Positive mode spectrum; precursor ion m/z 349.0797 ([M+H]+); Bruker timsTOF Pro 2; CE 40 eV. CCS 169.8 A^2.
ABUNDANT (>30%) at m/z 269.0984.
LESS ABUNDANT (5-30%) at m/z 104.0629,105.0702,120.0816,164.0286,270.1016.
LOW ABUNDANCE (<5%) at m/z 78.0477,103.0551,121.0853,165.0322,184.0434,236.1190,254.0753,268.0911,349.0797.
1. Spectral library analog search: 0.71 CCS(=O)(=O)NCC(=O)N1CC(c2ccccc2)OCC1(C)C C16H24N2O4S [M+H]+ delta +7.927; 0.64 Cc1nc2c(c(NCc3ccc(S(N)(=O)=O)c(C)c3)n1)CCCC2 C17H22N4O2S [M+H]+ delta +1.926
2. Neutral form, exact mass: 348.0715
3. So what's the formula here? C15H16N4O2S2
4. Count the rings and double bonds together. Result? 10
5. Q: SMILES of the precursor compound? CN(Cc1cccc(CS(N)(=O)=O)c1)c1ncnc2ccsc12
